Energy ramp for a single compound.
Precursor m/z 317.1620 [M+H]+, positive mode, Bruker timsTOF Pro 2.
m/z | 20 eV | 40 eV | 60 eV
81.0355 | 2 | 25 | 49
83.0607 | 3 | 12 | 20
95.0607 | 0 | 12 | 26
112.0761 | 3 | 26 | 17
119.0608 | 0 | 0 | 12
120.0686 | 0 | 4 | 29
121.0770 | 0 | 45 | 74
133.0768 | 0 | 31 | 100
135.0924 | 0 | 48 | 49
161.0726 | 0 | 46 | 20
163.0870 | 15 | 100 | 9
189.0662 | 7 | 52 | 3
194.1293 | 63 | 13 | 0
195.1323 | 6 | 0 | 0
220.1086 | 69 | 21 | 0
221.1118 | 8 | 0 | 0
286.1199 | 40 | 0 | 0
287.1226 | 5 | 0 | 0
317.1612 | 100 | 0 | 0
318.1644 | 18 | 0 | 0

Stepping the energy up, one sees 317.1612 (C16H21N4O3+) lose its lead to 133.0768 (C8H9N2+).
Assign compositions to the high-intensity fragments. 286.1199 C15H16N3O3+; 220.1086 C11H14N3O2+; 194.1293 C10H16N3O+; 189.0662 C10H9N2O2+; 163.0870 C9H11N2O+; 161.0726 C9H9N2O+; 135.0924 C8H11N2+; 133.0768 C8H9N2+. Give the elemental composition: C16H20N4O3. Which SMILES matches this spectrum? CN1C(=O)CCC(C(=O)NCc2ccoc2)C1c1nccn1C. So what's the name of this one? (2S,3S)-N-[(furan-3-yl)methyl]-1-methyl-2-(1-methyl-1H-imidazol-2-yl)-6-oxopiperidine-3-carboxamide.
